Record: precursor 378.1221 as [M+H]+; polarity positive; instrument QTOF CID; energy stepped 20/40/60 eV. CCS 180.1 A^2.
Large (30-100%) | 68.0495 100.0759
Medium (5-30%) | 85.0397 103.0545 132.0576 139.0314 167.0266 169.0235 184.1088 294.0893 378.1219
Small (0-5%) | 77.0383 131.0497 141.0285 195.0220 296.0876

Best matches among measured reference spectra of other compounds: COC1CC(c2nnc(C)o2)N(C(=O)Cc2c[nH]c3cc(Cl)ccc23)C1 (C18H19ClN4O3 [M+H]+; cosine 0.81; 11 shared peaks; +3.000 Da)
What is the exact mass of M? 377.1142
What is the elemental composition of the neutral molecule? C18H20ClN3O4
Q: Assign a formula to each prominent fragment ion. 294.0893 C15H17ClNO3+, 184.1088 C8H14N3O2+, 167.0266 C9H8ClO+, 139.0314 C8H8Cl+, 103.0545 C8H7+, 100.0759 C5H10NO+, 85.0397 C3H5N2O+, 68.0495 C4H6N+
Diagnostic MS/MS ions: 77.0383 = phenyl
What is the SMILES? COC1CC(c2nnc(C)o2)N(C(=O)C2COc3ccc(Cl)cc3C2)C1
